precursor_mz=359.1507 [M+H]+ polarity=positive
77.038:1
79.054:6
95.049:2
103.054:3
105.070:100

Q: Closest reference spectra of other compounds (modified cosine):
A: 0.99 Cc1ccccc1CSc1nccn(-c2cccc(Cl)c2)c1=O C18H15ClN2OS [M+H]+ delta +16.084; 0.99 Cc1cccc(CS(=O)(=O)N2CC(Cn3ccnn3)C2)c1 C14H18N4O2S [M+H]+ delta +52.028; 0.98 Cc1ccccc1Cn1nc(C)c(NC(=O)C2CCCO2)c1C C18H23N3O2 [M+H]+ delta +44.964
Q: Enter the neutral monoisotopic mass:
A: 358.1430
Q: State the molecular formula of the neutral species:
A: C21H18N4O2
Q: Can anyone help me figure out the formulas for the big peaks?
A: 105.070 C8H9+; 103.054 C8H7+; 79.054 C6H7+
Q: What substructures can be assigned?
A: amide; benzene ring; pyrazole
Q: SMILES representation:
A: c1ccc(C)c(Cn2ccc(NC(=O)c3cc(-c4ccccc4)on3)n2)c1
Q: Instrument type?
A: Orbitrap ID-X
Q: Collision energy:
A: NCE 60%
